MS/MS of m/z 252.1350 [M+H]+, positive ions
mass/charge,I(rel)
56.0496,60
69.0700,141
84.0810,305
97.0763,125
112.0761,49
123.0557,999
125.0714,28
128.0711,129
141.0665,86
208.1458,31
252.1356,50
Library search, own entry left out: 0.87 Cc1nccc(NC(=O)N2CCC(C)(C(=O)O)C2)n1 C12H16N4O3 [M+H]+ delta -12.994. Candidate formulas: C9H18FN3O4 (-1.6 ppm), C12H17N3O3 (+2.9 ppm), C10H22NO4P (-3.7 ppm), C11H22ClNO3 (-4.4 ppm); 5 CHNOPSFCl formulas within 5 ppm. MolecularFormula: C12H17N3O3. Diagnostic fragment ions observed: 84.0810 = tetrahydropyridinium (piperidine type). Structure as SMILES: Cc1cc(C(=O)N2CCCCC2C(=O)O)n(C)n1. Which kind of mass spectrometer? Orbitrap ID-X. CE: NCE 45%.
